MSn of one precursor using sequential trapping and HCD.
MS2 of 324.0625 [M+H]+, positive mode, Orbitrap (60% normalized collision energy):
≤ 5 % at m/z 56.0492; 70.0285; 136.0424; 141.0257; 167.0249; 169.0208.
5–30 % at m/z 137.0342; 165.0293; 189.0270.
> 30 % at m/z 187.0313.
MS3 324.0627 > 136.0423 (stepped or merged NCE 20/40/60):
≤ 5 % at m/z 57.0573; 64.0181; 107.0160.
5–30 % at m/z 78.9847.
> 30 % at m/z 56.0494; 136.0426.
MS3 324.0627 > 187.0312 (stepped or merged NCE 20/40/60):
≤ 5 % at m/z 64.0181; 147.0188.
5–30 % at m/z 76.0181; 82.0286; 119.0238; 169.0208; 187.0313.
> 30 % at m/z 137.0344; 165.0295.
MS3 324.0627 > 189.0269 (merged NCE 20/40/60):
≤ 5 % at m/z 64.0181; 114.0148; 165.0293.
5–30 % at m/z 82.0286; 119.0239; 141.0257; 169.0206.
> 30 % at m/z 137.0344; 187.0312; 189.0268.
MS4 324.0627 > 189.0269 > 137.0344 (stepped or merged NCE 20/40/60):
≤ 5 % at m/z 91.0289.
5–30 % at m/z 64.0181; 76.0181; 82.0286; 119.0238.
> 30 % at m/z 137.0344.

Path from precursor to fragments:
C11H13F3N3O3S+ -(C7H3F3N2O)-> C4H10NO2S+
C11H13F3N3O3S+ -(C4H9NO2S)-> C7H4F3N2O+
Q: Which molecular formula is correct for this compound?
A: C11H12F3N3O3S
Q: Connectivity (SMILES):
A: N1(C(=O)Nc2ccc(C(F)(F)F)nc2)CCS(=O)(=O)CC1
